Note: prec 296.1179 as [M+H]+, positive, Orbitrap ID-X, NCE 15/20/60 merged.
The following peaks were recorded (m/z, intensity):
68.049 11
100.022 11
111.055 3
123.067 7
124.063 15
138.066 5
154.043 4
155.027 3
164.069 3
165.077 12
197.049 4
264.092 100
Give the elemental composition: C12H17N5O2S. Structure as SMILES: COC(C)(C)c1nsc(NCc2nc(C)cc(=O)[nH]2)n1. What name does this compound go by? 2-({[3-(2-methoxypropan-2-yl)-1,2,4-thiadiazol-5-yl]amino}methyl)-6-methyl-3,4-dihydropyrimidin-4-one.
